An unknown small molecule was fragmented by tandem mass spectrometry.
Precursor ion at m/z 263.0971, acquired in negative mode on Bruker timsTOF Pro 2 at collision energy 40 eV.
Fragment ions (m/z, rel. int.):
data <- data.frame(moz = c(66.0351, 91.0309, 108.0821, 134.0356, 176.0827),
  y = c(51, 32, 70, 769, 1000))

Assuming [M-H]-, subtracting the adduct gives 263.0971 + 1.0073 = 264.1044 Da for the neutral.
Taking C12H16N4OS from the 20 candidates at 10 ppm (-0.4 ppm error, RDBE 7).
Diagnostic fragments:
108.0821 C7H10N-, loss of C5H5N3OS
91.0309 C5H3N2-, loss of C7H12N2OS
66.0351 C4H4N-, loss of C8H11N3OS
Fragments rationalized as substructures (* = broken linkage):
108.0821 *c1cccn1C(C)C
66.0351 *c1cccn1*
Final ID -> CCc1nnc(NC(=O)c2cccn2C(C)C)s1 | C12H16N4OS
